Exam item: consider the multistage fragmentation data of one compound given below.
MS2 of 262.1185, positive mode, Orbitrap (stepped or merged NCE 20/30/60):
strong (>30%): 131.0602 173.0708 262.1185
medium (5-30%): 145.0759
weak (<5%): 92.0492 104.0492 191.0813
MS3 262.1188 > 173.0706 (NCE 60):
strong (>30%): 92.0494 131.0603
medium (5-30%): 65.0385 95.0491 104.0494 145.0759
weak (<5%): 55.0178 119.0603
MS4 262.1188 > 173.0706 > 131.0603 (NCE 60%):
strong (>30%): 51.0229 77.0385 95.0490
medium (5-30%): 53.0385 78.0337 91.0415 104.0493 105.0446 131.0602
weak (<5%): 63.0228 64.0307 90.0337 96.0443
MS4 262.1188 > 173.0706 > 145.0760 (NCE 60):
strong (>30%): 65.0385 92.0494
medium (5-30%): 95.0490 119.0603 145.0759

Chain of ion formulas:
C13H16N3O3+ -(C3H7NO2)-> C10H9N2O+ -(C2H2O)-> C8H7N2+
C13H16N3O3+ -(C3H7NO2)-> C10H9N2O+ -(CO)-> C9H9N2+
Adduct	[M+H]+
Formula	C13H15N3O3
Smiles	CC(NC(=O)CCc1nc2ccccc2[nH]1)C(=O)O
